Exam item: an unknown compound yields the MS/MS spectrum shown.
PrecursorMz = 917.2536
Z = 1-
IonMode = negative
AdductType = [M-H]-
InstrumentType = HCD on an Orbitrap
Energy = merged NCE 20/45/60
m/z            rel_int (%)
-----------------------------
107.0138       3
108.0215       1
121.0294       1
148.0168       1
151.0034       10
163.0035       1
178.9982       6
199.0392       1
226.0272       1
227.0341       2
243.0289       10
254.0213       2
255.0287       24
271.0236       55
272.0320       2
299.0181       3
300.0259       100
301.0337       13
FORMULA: C39H50O25
SMILES: CC1OC(OCC2OC(Oc3c(-c4ccc(O)c(O)c4)oc4cc(O)cc(O)c4c3=O)C(OC3OC(C)C(O)C(OC4OC(CO)C(O)C(O)C4O)C3O)C(O)C2O)C(O)C(O)C1O
